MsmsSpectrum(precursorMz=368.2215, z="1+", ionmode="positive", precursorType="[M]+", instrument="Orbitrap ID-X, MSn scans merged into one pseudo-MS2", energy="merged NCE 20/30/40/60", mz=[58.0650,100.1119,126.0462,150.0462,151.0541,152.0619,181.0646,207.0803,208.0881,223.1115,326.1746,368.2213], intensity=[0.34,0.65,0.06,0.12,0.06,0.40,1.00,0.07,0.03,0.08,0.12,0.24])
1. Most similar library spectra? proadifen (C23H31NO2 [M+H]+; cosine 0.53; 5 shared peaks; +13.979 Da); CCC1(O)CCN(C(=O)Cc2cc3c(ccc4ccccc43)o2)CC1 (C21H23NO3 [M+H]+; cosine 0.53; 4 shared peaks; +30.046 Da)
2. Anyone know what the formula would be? C23H30NO3+
3. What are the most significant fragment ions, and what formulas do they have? 326.1746 C20H24NO3+; 208.0881 C15H12O+; 207.0803 C15H11O+; 181.0646 C13H9O+; 152.0619 C12H8+; 151.0541 C12H7+; 150.0462 C12H6+; 100.1119 C6H14N+
4. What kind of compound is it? 1-benzopyrans
5. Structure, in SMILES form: CC(C)[N+](C)(CCOC(=O)C1c2ccccc2Oc2ccccc21)C(C)C
6. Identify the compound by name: propantheline
